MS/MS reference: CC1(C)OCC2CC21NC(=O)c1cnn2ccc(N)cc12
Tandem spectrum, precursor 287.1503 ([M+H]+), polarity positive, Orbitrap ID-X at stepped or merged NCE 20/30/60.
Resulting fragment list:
large (> 30 %): [160.0505 [C8H6N3O+]]
medium (5–30 %): [105.0447,132.0557 [C7H6N3+]]
small (≤ 5 %): [104.0494 [C7H6N+],110.0964 [C7H12N+],111.0552,287.1508 [C15H19N4O2+]]
